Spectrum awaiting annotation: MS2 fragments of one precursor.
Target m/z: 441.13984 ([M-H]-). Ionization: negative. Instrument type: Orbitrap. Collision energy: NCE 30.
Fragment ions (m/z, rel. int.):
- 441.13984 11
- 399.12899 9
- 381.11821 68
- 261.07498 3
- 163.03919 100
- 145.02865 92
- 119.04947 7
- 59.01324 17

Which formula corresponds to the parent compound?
C20H26O11
Connectivity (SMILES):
CC(=O)OCC(COC(=O)C=Cc1ccc(O)cc1)OC1OC(CO)C(O)C(O)C1O
Annotated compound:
Regaloside B
The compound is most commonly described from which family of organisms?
Liliaceae
